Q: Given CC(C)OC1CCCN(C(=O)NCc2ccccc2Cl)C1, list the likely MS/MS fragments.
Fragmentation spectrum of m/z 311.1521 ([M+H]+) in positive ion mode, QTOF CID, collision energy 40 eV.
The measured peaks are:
84.082: 100 C5H10N+ | 128.071: 16 C6H10NO2+ | 125.016: 13 C7H6Cl+ | 102.092: 3 C5H12NO+
